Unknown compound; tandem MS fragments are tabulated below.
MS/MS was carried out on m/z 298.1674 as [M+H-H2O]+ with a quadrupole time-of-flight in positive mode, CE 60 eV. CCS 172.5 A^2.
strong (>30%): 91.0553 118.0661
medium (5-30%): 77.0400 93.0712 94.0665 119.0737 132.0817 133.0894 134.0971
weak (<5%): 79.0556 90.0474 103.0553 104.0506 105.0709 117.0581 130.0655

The [M+H-H2O]+ assignment implies a neutral mass of 298.1674 + 17.0033 = 315.1707 Da.
Mass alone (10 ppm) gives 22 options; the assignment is C16H21N5O2, error +3.7 ppm, RDBE 9.
Here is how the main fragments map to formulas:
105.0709 C8H9+, loss of C8H11N5O
94.0665 C6H8N+, loss of C10H12N4O
93.0712 C7H9+, loss of C9H11N5O
91.0553 C7H7+, loss of C9H13N5O; benzyl/tropylium
77.0400 C6H5+, loss of C10H15N5O; phenyl
Candidate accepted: CCc1ccc(-c2nnn(CC(=O)NCC3CCCO3)n2)cc1, C16H21N5O2.
